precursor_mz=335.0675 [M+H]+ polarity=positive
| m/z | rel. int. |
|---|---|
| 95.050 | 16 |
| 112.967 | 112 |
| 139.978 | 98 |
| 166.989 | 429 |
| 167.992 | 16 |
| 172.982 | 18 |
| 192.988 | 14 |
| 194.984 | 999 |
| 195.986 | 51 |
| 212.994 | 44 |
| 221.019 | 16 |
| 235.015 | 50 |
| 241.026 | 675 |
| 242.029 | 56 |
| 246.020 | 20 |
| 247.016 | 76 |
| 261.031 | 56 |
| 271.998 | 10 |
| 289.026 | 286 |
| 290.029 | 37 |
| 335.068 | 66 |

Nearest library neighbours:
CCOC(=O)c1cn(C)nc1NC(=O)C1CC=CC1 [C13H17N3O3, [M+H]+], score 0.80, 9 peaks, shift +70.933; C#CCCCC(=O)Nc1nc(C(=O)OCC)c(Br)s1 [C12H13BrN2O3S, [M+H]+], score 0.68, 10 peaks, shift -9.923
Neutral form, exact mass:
334.0599
MolecularFormula:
C13H13F3N2O3S
PRECURSOR_FORMULA:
C13H14F3N2O3S+
Annotate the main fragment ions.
241.026 C7H8F3N2O2S+, 194.984 C5H2F3N2OS+, 166.989 C4H2F3N2S+
From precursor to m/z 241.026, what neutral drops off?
C6H6O
Substructures:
ester, amide, thiazole, trifluoromethyl, alkyne
What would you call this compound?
ethyl 2-(hex-5-ynamido)-5-(trifluoromethyl)-1,3-thiazole-4-carboxylate
Give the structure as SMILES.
FC(F)(F)c1sc(NC(=O)CCCC#C)nc1C(=O)OCC
Which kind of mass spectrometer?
Bruker timsTOF Pro 2
CE:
stepped 20/40/60 eV
CCS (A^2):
167.7
